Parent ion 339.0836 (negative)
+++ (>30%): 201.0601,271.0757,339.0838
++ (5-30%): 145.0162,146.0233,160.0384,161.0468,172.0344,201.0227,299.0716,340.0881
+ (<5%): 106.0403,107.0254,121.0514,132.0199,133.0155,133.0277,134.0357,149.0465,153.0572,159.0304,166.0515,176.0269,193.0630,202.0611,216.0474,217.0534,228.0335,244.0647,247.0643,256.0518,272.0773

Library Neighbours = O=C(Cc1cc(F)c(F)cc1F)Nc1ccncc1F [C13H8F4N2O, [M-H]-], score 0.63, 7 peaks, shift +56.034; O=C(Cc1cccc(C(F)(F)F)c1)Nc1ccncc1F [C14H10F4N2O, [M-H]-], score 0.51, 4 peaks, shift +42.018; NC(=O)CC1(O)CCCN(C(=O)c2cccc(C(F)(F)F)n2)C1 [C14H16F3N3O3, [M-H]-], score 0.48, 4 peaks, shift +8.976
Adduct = [M-H]-
Neutral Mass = 340.0902
Formula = C15H15ClF2N4O
Fragments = 299.0716 C15H12ClN4O-; 271.0757 C14H12ClN4-; 161.0468 C7H5N4O-
Groups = urea; benzene ring; pyrazole; aryl chloride
Smiles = Cn1ncc(NC(=O)N2CC(c3ccc(Cl)cc3)C2)c1C(F)F
Instrument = Bruker timsTOF Pro 2
Collision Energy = 20/40/60 eV combined
Ccs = 182.8
